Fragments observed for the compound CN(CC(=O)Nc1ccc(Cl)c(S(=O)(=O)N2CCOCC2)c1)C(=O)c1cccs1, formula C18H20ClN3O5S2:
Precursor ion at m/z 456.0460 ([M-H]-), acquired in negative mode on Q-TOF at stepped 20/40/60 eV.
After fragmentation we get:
peak_list = [(82.9967, 0.041), (150.0227, 0.053), (188.9653, 0.031), (215.9530, 0.035), (275.0273, 0.197), (357.0195, 0.283), (372.0444, 0.315), (456.0469, 1.000)]
Ion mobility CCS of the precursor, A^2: 204.0
